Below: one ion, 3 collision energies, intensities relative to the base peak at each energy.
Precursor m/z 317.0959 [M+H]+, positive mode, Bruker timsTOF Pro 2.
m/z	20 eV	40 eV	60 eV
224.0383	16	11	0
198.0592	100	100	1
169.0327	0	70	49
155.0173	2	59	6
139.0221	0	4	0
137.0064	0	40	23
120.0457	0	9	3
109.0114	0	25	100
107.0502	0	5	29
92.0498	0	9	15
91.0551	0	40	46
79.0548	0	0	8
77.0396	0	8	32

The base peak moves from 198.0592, C9H12NO2S+, at the lowest energy to 109.0114, C6H5S+, at the highest.
{"fragments": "224.0383 C10H10NO3S+, 198.0592 C9H12NO2S+, 169.0327 C8H9O2S+, 155.0173 C7H7O2S+, 137.0064 C7H5OS+, 109.0114 C6H5S+, 92.0498 C6H6N+, 91.0551 C7H7+", "formula": "C16H16N2O3S", "smiles": "O=C(Nc1ccccc1)N1CCS(=O)(=O)c2ccccc2C1"}
